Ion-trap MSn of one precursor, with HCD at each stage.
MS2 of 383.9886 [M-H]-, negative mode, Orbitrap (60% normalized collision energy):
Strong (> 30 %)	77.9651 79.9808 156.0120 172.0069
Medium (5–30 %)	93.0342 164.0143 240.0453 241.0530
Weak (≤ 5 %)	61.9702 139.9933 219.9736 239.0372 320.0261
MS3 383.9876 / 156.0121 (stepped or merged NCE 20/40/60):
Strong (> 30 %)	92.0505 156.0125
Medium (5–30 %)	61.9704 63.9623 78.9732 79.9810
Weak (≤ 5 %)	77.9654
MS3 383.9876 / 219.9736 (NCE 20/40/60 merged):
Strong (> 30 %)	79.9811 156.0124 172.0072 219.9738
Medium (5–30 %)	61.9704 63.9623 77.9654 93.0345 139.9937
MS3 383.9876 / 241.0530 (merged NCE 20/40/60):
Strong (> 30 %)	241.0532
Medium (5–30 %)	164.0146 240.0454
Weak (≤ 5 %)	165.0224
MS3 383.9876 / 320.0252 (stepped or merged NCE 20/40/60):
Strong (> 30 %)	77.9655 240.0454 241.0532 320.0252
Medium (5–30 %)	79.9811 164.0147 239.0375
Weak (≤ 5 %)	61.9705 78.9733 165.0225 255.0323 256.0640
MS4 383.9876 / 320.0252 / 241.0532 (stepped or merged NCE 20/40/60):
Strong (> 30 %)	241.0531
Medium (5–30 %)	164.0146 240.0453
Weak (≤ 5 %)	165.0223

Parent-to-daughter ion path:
C14H11ClN3O4S2-, minus C8H5ClN2O2S gives C6H6NO2S-
Formula	C14H12ClN3O4S2
Class	Benzene and substituted derivatives / Sulfanilides
Name	Indisulam
Smiles	NS(=O)(=O)c1ccc(S(=O)(=O)Nc2cccc3c(Cl)c[nH]c23)cc1
